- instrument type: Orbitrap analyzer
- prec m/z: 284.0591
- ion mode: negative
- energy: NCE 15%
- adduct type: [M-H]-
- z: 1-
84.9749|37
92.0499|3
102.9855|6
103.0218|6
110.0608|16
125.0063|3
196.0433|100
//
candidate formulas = C13H8FN5O2 (+0.6 ppm), C15H12ClN3O (-1.8 ppm), C13H16FNOS2 (+2.3 ppm), C12H15NO5S (-2.5 ppm); 14 CHNOPSFCl formulas within 5 ppm
formula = C12H15NO5S
smiles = CC(O)C1C(=O)N2C(C(=O)O)=C(C3CCCO3)SC12
name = faropenem
